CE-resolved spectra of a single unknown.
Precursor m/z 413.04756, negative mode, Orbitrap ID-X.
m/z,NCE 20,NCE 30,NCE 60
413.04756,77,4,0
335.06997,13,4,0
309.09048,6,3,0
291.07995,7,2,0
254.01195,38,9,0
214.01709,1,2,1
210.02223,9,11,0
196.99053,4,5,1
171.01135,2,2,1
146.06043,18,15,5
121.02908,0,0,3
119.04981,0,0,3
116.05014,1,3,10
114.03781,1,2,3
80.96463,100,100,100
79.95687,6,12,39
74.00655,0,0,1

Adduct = [M-H]-
Fragments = 335.06997 C15H15N2O5S-, 254.01195 C10H8NO5S-, 210.02223 C9H8NO3S-, 146.06043 C9H8NO-, 116.05014 C8H6N-, 80.96463 HO3S-, 79.95687 O3S-
Formula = C16H18N2O7S2
Smiles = CC1(C)SC2C(NC(=O)C(c3ccccc3)S(=O)(=O)O)C(=O)N2C1C(=O)O
Name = Sulbenicillin
